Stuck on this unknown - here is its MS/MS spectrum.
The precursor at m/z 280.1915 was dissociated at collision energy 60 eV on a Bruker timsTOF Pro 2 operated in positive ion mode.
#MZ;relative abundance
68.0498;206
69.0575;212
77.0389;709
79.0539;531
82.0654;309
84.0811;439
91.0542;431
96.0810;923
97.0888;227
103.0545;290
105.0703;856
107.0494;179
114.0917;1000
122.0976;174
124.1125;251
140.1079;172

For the [M+H]+ case the neutral comes to 280.1915 - 1.0073 = 279.1842 Da.
Formula: C16H25NO3, +2.8 ppm, RDBE 5 (one of 9 candidates at 10 ppm).
Identify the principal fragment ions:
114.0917 C6H12NO+, loss of C10H14O2
105.0703 C8H9+, loss of C8H17NO3
96.0810 C6H10N+, loss of C10H16O3
79.0539 C6H7+, loss of C10H19NO3
77.0389 C6H5+, loss of C10H21NO3; phenyl
Suggested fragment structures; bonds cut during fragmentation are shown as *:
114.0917 *CN1CCCC(O)C1
105.0703 *c1cc(C)cc(C)c1
96.0810 *CN1CCCC(*)C1
Solution: 1-[3-(3,5-dimethylphenoxy)-2-hydroxypropyl]piperidin-3-ol (C16H25NO3), SMILES Cc1cc(C)cc(OCC(O)CN2CCCC(O)C2)c1.
